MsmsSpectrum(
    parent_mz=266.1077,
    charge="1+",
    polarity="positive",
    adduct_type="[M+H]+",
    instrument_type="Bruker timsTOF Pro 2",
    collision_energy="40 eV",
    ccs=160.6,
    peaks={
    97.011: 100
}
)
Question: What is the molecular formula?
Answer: C11H15N5OS
Question: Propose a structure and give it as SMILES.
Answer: CN(C)C(=O)NCc1cn(Cc2cccs2)nn1
